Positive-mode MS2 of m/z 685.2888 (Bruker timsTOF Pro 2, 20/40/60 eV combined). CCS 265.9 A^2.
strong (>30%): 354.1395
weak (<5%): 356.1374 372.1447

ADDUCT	[2M+Na]+
FORMULA	C18H19F2N3O
PRECURSOR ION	C36H38F4N6NaO2+
RDBE	10
